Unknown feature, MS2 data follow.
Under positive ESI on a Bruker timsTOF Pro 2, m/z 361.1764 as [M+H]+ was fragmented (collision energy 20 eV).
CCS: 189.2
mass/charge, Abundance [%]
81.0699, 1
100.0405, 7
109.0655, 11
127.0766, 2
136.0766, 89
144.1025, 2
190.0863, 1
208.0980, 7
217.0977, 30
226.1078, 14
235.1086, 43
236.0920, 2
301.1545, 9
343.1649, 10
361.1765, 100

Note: [M+H]+ assumed; M = 361.1764 - 1.0073 = 360.1691 Da.
Tolerance 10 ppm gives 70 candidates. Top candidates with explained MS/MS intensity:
C19H24N2O5 +1.7 ppm, 100%
C17H29FN2OS2 -3.9 ppm, 95%
C17H21FN6O2 -5.2 ppm, 95%
Best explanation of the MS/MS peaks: C19H24N2O5 (+1.7 ppm, RDBE 9).
Working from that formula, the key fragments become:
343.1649 C19H23N2O4+, loss of water (H2O)
301.1545 C17H21N2O3+, loss of acetic acid (C2H4O2)
235.1086 C12H15N2O3+, loss of C7H10O2
226.1078 C11H16NO4+, loss of C8H9NO
217.0977 C12H13N2O2+, loss of C7H12O3
136.0766 C8H10NO+, loss of C11H15NO4
109.0655 C7H9O+, loss of C12H16N2O4
Matched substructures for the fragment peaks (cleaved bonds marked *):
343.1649 *C(=O)CC1(NC(=O)C2CC(=O)N(c3ccc(OC)cc3)C2)CCCC1
301.1545 *C1(NC(=O)C2CC(=O)N(c3ccc(OC)cc3)C2)CCCC1
235.1086 *NC(=O)C1CC(=O)N(c2ccc(OC)cc2)C1
226.1078 *C(=O)CC(*)C(=O)NC1(CC(=O)O)CCCC1
So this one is 2-{1-[1-(4-methoxyphenyl)-5-oxopyrrolidine-3-amido]cyclopentyl}acetic acid, C19H24N2O5, with SMILES C1(C(=O)NC2(CC(=O)O)CCCC2)CC(=O)N(c2ccc(OC)cc2)C1.
Stereochemistry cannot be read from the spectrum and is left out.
